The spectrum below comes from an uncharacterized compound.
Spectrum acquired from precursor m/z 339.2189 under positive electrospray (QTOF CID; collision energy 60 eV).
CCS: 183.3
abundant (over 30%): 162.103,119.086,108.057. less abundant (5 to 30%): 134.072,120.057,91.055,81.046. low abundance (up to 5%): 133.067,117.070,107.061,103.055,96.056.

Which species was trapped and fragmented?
[M+H]+
Which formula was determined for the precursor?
C20H27N4O+
Write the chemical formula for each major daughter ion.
162.103 C9H12N3+, 134.072 C7H8N3+, 120.057 C6H6N3+, 119.086 C9H11+, 108.057 C5H6N3+
Suggest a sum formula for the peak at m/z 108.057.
C5H6N3+
Elemental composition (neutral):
C20H26N4O
Equivalents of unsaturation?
10
Q: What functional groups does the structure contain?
amide, aniline nitrogen, benzene ring, pyrrolidine
What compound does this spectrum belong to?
2-(2,6-dimethylphenyl)-N-methyl-N-{[1-(pyridazin-3-yl)pyrrolidin-2-yl]methyl}acetamide
Top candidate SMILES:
Cc1cccc(C)c1CC(=O)N(C)CC1CCCN1c1cccnn1
